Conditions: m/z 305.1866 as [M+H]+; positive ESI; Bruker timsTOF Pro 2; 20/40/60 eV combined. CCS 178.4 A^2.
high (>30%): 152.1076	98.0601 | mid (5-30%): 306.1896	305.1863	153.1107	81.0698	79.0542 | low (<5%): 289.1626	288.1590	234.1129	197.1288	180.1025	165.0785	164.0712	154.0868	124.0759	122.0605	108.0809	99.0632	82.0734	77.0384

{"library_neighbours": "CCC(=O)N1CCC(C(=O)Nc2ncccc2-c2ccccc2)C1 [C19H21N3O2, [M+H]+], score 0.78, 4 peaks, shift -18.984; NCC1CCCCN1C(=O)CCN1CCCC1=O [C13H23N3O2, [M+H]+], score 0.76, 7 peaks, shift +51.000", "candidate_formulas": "C17H24N2O3 (+2.1 ppm), C16H29ClO3 (-3.9 ppm), C11H25N6O2P (+5.5 ppm), C15H21FN6 (-6.1 ppm), C12H22F2N6O (-9.8 ppm); 15 CHNOPSFCl formulas within 10 ppm", "formula": "C17H24N2O3", "smiles": "COc1cc(NCCNC(=O)C2CC=CCC2)cc(OC)c1"}
